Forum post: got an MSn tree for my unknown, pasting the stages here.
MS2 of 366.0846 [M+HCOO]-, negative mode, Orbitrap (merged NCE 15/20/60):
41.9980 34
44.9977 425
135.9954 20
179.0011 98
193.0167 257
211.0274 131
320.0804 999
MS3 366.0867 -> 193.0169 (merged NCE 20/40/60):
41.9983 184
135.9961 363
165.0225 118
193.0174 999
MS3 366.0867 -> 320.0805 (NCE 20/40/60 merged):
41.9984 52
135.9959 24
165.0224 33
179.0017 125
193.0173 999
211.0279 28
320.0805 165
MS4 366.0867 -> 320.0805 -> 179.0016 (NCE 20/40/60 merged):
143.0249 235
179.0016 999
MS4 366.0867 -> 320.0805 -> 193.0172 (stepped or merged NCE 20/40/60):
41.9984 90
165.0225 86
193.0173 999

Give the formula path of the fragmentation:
C16H17ClN3O5- -(C7H11NO4)-> C9H6ClN2O-
C16H17ClN3O5- -(CH2O2)-> C15H15ClN3O3- -(C7H11NO2)-> C8H4ClN2O-
C16H17ClN3O5- -(CH2O2)-> C15H15ClN3O3- -(C6H9NO2)-> C9H6ClN2O-
- What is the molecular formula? C15H16ClN3O3
- Candidate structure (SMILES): c1c(Cl)ccc2c(=O)n(CC(=O)NCC3CCCO3)cnc12
